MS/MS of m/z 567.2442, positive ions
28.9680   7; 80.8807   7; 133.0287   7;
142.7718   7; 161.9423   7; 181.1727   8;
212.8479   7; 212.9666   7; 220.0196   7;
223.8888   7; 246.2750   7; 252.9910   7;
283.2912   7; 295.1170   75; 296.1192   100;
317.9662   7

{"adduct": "[2M+Na]+", "formula": "C14H16N4O2", "rdbe": "9", "smiles": "NC(=O)c1c[nH]c(-c2noc(C3CC4CCC3C4)n2)c1", "instrument": "Bruker timsTOF Pro 2", "collision_energy": "40 eV", "ccs": "289.8"}
